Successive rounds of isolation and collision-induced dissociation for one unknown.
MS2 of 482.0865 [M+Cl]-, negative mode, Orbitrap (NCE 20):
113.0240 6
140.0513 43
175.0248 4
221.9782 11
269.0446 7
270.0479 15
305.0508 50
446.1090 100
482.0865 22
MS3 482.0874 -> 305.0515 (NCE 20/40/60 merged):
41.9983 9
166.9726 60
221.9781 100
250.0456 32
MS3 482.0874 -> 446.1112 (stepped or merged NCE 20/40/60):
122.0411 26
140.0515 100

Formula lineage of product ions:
C22H23Cl2FN3O2S- -(ClH)-> C22H22ClFN3O2S-
Give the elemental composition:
C22H23ClFN3O2S
Proposed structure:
CC(C)(C)c1nc(-c2cccc(Cl)c2)c(CNC(=O)Nc2ccc(CO)c(F)c2)s1
